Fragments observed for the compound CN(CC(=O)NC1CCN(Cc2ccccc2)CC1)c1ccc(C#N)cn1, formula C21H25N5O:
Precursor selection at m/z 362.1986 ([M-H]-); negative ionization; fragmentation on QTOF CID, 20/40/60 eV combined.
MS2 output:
103.031 [56] C6H3N2-
131.049 [15]
146.072 [100] C8H8N3-
157.027 [2] C8H3N3O-
172.052 [5] C9H6N3O-
362.200 [96] C21H24N5O-
Ion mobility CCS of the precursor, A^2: 197.6
